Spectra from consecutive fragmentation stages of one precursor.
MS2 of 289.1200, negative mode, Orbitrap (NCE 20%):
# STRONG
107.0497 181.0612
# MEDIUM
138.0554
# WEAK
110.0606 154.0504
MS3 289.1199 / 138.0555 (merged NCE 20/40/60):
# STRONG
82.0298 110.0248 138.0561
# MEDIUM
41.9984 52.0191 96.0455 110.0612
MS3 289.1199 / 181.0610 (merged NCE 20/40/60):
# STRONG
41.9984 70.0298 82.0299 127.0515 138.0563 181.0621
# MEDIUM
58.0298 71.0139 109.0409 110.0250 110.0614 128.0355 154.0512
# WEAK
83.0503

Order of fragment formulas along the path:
C15H17N2O4-, minus C8H9NO2 gives C7H8NO2-
C15H17N2O4-, minus C7H8O gives C8H9N2O3-
1. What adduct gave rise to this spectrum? [M-H]-
2. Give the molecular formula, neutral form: C15H18N2O4
3. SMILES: Cc1ccc(OCCC(=O)NC2CCC(=O)NC2=O)cc1
